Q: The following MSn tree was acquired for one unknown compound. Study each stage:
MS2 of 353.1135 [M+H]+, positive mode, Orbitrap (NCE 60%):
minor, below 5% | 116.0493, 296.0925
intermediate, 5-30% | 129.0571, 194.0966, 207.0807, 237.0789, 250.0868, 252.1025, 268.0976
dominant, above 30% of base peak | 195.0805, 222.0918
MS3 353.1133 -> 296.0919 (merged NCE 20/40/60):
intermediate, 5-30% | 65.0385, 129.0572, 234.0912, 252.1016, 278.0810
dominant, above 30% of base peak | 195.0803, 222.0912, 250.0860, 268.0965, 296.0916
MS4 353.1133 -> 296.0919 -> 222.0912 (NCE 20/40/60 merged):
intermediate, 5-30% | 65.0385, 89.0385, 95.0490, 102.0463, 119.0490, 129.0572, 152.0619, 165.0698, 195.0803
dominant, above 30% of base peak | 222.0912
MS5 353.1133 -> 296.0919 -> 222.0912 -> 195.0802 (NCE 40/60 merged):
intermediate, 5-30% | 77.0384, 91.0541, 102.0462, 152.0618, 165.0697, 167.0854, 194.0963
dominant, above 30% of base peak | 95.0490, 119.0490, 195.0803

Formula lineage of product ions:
C19H17N2O5+ -(C2H3NO)-> C17H14NO4+ -(C2H2O3)-> C15H12NO+ -(CHN)-> C14H11O+
Formula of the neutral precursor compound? C19H16N2O5
Any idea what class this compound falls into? Organic acids and derivatives > Carboxylic acids and derivatives > Amino acids, peptides, and analogues
Resolved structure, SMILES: Cc1nc(C(=O)NCC(=O)O)c(O)c2ccc(Oc3ccccc3)cc12
Substance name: Roxadustat
